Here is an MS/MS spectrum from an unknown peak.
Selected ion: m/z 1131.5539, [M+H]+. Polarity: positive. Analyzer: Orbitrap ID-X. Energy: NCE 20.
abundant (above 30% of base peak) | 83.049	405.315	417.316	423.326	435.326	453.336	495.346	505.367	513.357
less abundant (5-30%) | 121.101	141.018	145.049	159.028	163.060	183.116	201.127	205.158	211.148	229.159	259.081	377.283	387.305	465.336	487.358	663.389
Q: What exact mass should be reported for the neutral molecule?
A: 1130.5509
Q: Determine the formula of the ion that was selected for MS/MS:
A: C55H87O24+
Q: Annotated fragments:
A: 513.357 C32H49O5+; 495.346 C32H47O4+; 83.049 C5H7O+
Q: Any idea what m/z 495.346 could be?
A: C32H47O4+
Q: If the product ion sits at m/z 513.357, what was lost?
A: C23H38O19
Q: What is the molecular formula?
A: C55H86O24
Q: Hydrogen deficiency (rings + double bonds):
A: 13
Q: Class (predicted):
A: Prenol lipids / Terpene glycosides
Q: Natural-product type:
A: Terpenoids > Triterpenoids
Q: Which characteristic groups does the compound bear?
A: carboxylic acid, ester, alcohol, glycoside
Q: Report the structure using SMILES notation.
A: CC=C(C)C(=O)OC1C(OC(C)=O)C2(CO)C(O)CC3(C)C(=CCC4C5(C)CCC(OC6OC(C(=O)O)C(OC7OC(CO)C(O)C(O)C7O)C(O)C6OC6OC(CO)C(O)C(O)C6O)C(C)(CO)C5CCC43C)C2CC1(C)C
Q: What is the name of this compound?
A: beta-Escin
